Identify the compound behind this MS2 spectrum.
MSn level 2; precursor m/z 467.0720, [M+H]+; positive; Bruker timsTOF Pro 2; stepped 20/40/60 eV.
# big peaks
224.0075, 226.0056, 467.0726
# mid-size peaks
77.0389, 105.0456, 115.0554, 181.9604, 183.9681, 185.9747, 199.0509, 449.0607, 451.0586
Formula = C22H19BrN4O3
Smiles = O=C(NC1CCCN(c2ccc(Br)cc2)C1=O)c1ccc(=O)n(-c2ccccc2)n1
Name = N-[1-(4-bromophenyl)-2-oxopiperidin-3-yl]-6-oxo-1-phenyl-1,6-dihydropyridazine-3-carboxamide
